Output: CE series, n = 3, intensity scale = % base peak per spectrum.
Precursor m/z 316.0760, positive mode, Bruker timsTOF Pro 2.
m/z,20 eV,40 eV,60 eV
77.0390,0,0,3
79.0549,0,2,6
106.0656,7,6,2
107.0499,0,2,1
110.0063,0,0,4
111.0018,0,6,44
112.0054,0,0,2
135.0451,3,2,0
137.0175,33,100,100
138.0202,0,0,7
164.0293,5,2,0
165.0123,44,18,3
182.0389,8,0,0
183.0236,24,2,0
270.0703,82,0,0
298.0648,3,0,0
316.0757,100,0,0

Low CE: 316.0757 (C15H14N3O3S+) most intense. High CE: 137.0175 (C6H5N2S+) most intense.
Q: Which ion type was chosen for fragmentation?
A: [M+H]+
Q: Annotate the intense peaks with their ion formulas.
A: 270.0703 C14H12N3OS+; 165.0123 C7H5N2OS+; 137.0175 C6H5N2S+
Q: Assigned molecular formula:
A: C15H13N3O3S
Q: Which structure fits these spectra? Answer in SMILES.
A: O=C(Cc1cn2ccsc2n1)NC(C(=O)O)c1ccccc1
